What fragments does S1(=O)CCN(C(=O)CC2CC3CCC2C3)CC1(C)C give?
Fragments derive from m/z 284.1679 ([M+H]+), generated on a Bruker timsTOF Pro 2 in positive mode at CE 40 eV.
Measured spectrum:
m/z;abundance
67.0544;47
72.0808;59
77.0057;42
95.0855;38
109.1012;100
130.0687;18
148.0796;14
208.1697;10
